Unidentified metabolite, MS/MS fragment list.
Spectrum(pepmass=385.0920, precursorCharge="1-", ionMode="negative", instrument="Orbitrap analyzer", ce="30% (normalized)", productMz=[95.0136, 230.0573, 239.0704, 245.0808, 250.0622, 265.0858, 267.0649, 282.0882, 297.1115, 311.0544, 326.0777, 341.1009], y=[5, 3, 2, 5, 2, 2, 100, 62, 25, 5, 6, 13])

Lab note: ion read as [M-H]-, so M = 385.0920 + 1.0073 = 386.0993 Da.
The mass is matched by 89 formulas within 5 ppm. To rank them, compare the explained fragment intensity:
C10H16F2N6O8 -1.3 ppm, 100%
C9H22F3N4O5PS -2.0 ppm, 100%
C20H18O8 -2.3 ppm, 100%
C15H19ClN4O6 -0.1 ppm, 99%
C13H21ClF2N4O3S +0.5 ppm, 99%
Result: C20H18O8 (-2.3 ppm, RDBE 12). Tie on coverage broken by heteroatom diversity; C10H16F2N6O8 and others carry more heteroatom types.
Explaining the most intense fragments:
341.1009 C19H17O6-, loss of carbon dioxide (CO2)
326.0777 C18H14O6-, loss of C2H3O2
311.0544 C17H11O6-, loss of C3H6O2
297.1115 C18H17O4-, loss of C2O4
282.0882 C17H14O4-, loss of C3H3O4
267.0649 C16H11O4-, loss of C4H6O4
245.0808 C14H13O4-, loss of C6H4O4
95.0136 C5H3O2-, loss of C15H14O6
Suggested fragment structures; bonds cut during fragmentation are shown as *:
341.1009 *CC1OC(=O)C=C1c1cc(OC)c(-c2ccc(O)cc2)c(O)c1OC
326.0777 *C1OC(=O)C=C1c1cc(OC)c(-c2ccc(O)cc2)c(O)c1OC
245.0808 *c1cc(OC)c(-c2ccc(O)cc2)c(O)c1OC
95.0136 *CC1OC(=O)C=C1*
Which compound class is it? Benzene and substituted derivatives / Biphenyls and derivatives
Answer: C20H18O8, c1(-c2c(OC)cc(C3=CC(=O)OC3CC(=O)O)c(OC)c2O)ccc(O)cc1
